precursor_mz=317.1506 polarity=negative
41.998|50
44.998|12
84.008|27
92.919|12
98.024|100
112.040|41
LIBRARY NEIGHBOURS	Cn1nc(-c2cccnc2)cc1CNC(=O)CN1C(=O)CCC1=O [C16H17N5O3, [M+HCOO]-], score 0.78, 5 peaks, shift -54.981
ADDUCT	[M-H]-
CANDIDATE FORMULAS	C17H22N2O4 (-0.3 ppm), C14H26ClF3O2 (+1.7 ppm), C12H23ClN6O2 (+2.4 ppm), C18H23FN2S (+4.0 ppm); 17 CHNOPSFCl formulas within 5 ppm
FORMULA	C17H22N2O4
FRAGMENTS	112.040 C5H6NO2-; 98.024 C4H4NO2-; 41.998 CNO-
SMILES	CC(O)(CCc1ccccc1)CNC(=O)CN1C(=O)CCC1=O
INSTRUMENT	Orbitrap ID-X
COLLISION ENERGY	NCE 60%
